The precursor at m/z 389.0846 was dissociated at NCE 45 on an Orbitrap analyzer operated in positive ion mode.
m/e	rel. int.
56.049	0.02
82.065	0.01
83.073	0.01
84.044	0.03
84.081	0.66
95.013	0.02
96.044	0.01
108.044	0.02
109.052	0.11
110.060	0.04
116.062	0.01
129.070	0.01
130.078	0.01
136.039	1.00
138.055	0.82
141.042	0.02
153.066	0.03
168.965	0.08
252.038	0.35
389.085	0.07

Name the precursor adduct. [M+H]+. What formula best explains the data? C19H21BrN2O2. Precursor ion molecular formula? C19H22BrN2O2+. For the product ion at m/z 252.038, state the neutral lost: C7H7NO2. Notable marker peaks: 84.081 = tetrahydropyridinium (piperidine type). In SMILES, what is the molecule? c1(CC2CCCCN2C(=O)c2ccc(=O)n(C)c2)ccccc1Br.
